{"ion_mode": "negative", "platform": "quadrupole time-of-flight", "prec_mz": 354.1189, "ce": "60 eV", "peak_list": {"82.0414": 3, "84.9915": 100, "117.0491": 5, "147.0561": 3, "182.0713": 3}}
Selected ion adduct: [M-H]-. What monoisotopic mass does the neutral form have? 355.1256. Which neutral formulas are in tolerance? C15H16F3N5O2 (+1.6 ppm), C12H20F3N5O2S (-7.9 ppm), C13H15F6N5 (+8.5 ppm); 76 CHNOPSFCl formulas within 10 ppm. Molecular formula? C15H16F3N5O2. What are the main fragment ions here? 84.9915 CF3O-. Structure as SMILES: Cn1nncc1C(=O)NC1CCN(c2cccc(OC(F)(F)F)c2)C1.
